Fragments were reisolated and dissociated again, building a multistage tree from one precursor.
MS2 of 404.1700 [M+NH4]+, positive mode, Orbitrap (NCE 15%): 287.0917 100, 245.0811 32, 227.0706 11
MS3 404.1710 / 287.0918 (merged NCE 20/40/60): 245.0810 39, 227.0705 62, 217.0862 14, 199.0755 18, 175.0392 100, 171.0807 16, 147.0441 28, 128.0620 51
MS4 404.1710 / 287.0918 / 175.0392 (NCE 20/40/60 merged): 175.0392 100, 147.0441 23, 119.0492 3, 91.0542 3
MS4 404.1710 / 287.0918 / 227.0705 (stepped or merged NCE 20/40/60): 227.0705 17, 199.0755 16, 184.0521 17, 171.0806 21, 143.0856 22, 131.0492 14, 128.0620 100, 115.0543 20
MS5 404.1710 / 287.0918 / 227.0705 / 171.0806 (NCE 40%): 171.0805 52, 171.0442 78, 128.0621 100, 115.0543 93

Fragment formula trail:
C21H26NO7+, minus C5H11NO2 gives C16H15O5+, minus C6H8O2 gives C10H7O3+
C21H26NO7+, minus C5H11NO2 gives C16H15O5+, minus C2H4O2 gives C14H11O3+, minus C2O2 gives C12H11O+
Q: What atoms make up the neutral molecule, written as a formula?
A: C21H22O7
Q: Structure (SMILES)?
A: CC=C(C)C(=O)OC1c2c(ccc3ccc(=O)oc23)OC(C)(C)C1OC(C)=O
Q: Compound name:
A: Pteryxin
